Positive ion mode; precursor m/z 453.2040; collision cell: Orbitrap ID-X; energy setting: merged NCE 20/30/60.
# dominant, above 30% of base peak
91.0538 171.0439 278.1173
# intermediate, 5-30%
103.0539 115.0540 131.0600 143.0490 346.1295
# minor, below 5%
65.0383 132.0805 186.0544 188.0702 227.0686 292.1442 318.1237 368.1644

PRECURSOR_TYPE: [M+H]+. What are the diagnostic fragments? 91.0538 = benzyl/tropylium. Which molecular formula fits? C26H24N6O2. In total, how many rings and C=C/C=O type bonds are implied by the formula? 18. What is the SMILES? CC1=C(C(=O)Nc2ccccc2C)C(c2ccccc2OCc2ccccc2)n2nnnc2N1.
